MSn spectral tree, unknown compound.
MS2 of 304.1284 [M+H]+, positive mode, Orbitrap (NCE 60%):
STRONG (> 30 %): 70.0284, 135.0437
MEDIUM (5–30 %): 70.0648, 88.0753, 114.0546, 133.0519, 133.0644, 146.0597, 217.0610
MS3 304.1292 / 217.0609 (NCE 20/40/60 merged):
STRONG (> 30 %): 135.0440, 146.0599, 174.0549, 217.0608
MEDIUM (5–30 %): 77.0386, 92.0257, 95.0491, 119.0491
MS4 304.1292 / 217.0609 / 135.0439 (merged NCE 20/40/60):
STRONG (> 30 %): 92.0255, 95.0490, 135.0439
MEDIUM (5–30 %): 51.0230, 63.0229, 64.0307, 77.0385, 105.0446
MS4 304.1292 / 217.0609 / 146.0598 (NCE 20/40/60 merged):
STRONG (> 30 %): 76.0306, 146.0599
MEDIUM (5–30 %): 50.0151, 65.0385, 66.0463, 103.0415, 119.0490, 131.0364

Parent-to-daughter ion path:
C15H18N3O4+, minus C4H9NO gives C11H9N2O3+
{"formula": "C15H17N3O4", "smiles": "COc1ccc(-c2nnc(CC(=O)N3CCOCC3)o2)cc1", "name": "2-[5-(4-METHOXYPHENYL)-1,3,4-OXADIAZOL-2-YL]-1-(MORPHOLIN-4-YL)ETHAN-1-ONE"}
